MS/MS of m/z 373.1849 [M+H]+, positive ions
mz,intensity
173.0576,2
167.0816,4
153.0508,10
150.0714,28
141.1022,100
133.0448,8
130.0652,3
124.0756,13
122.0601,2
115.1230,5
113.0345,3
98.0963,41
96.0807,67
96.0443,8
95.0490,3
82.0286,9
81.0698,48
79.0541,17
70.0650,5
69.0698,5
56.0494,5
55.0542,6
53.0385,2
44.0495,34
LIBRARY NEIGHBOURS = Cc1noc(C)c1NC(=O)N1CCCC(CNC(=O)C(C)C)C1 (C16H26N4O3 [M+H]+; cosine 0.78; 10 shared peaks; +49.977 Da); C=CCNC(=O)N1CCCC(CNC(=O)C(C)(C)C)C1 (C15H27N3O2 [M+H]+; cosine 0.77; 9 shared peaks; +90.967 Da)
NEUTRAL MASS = 372.1773
CANDIDATE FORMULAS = C17H23F3N4O2 (+0.8 ppm), C14H24F4N4O3 (-2.2 ppm), C15H34ClN2O2PS (+2.4 ppm), C10H20F4N10O (+5.0 ppm); 36 CHNOPSFCl formulas within 5 ppm
FORMULA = C17H23F3N4O2
PRECURSOR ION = C17H24F3N4O2+
FRAGMENTS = 141.1022 C7H13N2O+; 98.0963 C6H12N+; 96.0807 C6H10N+; 81.0698 C6H9+; 44.0495 C2H6N+
SMILES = NC(=O)NCC1CCCN(C(=O)NCCc2ccccc2C(F)(F)F)C1
INSTRUMENT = Orbitrap ID-X
COLLISION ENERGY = 60% (normalized)
